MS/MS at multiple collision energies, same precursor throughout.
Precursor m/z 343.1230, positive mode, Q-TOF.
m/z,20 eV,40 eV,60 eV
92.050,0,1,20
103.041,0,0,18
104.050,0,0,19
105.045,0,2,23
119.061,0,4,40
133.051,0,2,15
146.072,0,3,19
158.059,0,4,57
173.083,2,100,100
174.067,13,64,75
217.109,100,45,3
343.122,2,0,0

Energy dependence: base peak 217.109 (C11H13N4O+) at low CE -> 173.083 (C9H9N4+) at high CE.
{"adduct": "[M+H]+", "formula": "C17H18N4O2S", "smiles": "c1nn(C)c(-n2cccc2)c1C(=O)NCCS(=O)c1ccccc1"}
